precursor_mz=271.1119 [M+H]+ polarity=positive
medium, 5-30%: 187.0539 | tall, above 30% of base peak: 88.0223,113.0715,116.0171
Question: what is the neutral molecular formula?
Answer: C12H18N2O3S
Question: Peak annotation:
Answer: 187.0539 C7H11N2O2S+, 116.0171 C4H6NOS+, 113.0715 C5H9N2O+, 88.0223 C3H6NS+
Question: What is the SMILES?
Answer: O=C1CSCN1CC(=O)N1CCOCC1C1CC1
Question: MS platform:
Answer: Bruker timsTOF Pro 2
Question: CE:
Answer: 40 eV
Question: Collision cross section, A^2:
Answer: 160.4
